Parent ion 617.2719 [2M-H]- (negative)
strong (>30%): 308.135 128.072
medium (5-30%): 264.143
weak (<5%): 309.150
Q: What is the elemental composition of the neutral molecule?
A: C16H23NO3S
Q: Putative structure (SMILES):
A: c1c(C)sc(C)c1CCCC(=O)N1CCCC(C(=O)O)C1
Q: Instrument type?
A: Bruker timsTOF Pro 2
Q: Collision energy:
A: 40 eV
Q: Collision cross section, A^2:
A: 247.4
